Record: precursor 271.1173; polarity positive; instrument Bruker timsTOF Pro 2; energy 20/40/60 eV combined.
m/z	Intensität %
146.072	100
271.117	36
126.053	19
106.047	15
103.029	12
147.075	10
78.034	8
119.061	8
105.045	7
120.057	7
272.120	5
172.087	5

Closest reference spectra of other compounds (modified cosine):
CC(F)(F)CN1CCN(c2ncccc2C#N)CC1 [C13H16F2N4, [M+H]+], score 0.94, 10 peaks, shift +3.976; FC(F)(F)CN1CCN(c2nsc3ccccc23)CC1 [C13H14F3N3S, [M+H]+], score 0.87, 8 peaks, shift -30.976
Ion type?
[M+H]+
Formula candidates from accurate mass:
C7H19FN6S2 (+1.3 ppm), C8H19ClN4O4 (+2.0 ppm), C12H13F3N4 (+2.9 ppm); 23 CHNOPSFCl formulas within 10 ppm
Composition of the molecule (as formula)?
C12H13F3N4
Assign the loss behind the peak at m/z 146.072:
C4H6F3N
Predicted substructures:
tertiary amine, nitrile, pyridine, piperazine, trifluoromethyl
Enter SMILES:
N#Cc1cccnc1N1CCN(CC(F)(F)F)CC1
